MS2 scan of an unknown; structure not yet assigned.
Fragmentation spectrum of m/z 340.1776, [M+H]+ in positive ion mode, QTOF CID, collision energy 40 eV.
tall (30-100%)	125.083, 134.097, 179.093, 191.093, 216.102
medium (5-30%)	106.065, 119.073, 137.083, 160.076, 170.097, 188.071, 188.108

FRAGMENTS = 216.102 C13H14NO2+, 191.093 C9H11N4O+, 188.071 C11H10NO2+, 179.093 C8H11N4O+, 160.076 C10H10NO+, 134.097 C9H12N+, 125.083 C5H9N4+, 119.073 C8H9N+
FORMULA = C18H21N5O2
GROUPS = amide; lactam; benzene ring
SMILES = CCc1ccccc1N1CC(C(=O)N2CCCn3ncnc32)CC1=O
